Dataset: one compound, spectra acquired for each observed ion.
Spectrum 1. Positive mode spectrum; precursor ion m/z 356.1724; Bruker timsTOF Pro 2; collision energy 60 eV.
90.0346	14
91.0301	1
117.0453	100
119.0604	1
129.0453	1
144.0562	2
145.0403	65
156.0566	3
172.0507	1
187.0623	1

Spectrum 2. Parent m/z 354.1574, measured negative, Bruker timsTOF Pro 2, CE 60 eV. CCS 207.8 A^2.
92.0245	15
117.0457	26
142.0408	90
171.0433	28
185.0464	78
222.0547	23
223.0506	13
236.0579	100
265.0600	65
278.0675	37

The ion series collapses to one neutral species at 355.1651 from 356.1724 as [M+H]+, 355.1647 from 354.1574 as [M-H]-.
1. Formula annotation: C18H21N5O3
2. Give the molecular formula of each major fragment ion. from the [M+H]+ precursor, 145.0403 C8H5N2O+; 117.0453 C7H5N2+
3. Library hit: ethyl 2-butyl-4-{imidazo[1,2-a]pyridine-6-amido}-1H-imidazole-5-carboxylate
4. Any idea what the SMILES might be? CCCCc1nc(NC(=O)c2ccc3nccn3c2)c(C(=O)OCC)[nH]1
